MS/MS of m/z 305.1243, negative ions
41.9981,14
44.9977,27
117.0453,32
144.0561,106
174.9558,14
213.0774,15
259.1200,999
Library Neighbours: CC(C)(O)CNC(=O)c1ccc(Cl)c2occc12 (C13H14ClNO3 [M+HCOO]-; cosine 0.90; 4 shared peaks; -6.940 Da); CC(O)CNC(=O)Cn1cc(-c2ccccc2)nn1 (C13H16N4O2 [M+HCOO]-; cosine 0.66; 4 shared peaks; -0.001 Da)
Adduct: [M+HCOO]-
Formula: C13H16N4O2
Precursor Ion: C14H17N4O4-
Fragments: 259.1200 C13H15N4O2-; 144.0561 C8H6N3-
Smiles: CCC(CO)NC(=O)c1ccc2c(N)ncnc2c1
Instrument: Orbitrap ID-X
Collision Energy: stepped or merged NCE 15/20/60
